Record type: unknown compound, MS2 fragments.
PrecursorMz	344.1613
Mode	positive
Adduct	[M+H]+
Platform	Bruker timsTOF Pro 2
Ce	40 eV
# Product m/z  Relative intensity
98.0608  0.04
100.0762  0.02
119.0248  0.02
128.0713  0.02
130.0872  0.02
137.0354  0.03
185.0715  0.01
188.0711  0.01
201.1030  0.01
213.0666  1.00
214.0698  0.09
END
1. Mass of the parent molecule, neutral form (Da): 343.1532
2. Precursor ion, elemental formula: C18H22N3O4+
3. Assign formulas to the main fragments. 213.0666 C12H9N2O2+; 137.0354 C6H5N2O2+; 98.0608 C5H8NO+
4. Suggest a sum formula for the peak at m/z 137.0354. C6H5N2O2+
5. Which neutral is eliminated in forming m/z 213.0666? C6H13NO2
6. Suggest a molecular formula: C18H21N3O4
7. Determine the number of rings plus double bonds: 10
8. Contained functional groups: methoxy; urea; benzene ring; pyridine; morpholine
9. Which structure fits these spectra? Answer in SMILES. COCC1COCCN1C(=O)Nc1ccnc(Oc2ccccc2)c1
